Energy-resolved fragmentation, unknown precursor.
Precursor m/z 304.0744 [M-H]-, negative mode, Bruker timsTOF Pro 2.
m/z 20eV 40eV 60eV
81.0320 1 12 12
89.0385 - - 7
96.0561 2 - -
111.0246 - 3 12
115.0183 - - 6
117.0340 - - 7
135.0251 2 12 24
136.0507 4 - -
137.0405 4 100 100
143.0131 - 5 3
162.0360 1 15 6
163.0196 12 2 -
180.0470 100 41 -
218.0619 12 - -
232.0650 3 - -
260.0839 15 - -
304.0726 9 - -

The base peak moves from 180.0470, C9H7FNO2-, at the lowest energy to 137.0405, C8H6FO-, at the highest.
Label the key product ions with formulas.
260.0839 C13H11FN3O2-, 180.0470 C9H7FNO2-, 163.0196 C9H4FO2-, 162.0360 C9H5FNO-, 137.0405 C8H6FO-, 135.0251 C8H4FO-, 111.0246 C6H4FO-
Chemical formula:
C14H12FN3O4
SMILES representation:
O=C(O)Cn1ccc(NC(=O)C2Cc3cc(F)ccc3O2)n1
